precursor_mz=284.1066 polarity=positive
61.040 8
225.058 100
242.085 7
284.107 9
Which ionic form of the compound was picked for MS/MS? [M+H]+
What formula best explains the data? C12H17N3O3S
What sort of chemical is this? Prenol lipids / Monoterpenoids
Structure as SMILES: CC(C)c1ccc(C(=O)N=C(N)N)cc1S(C)(=O)=O
Instrument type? Orbitrap ID-X
Energy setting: NCE 30%
